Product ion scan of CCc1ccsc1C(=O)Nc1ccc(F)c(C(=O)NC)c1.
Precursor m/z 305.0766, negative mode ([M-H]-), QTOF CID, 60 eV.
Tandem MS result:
>30%: 82.996, 116.014, 136.020
5-30%: 69.988, 85.011, 88.018, 96.003, 111.027, 130.017
<5%: 109.009, 113.016, 158.011
Ion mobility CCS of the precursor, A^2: 173.7
